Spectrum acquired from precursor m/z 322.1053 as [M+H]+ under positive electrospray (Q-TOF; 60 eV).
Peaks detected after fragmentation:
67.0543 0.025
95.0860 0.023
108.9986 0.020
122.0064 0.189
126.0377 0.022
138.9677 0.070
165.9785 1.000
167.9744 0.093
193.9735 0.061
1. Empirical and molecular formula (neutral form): C15H19N3OS2
2. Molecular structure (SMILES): CC1CCCN(C(=O)c2cnc(-c3cccs3)s2)C1CN
3. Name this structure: 1-{3-methyl-1-[2-(thiophen-2-yl)-1,3-thiazole-5-carbonyl]piperidin-2-yl}methanamine
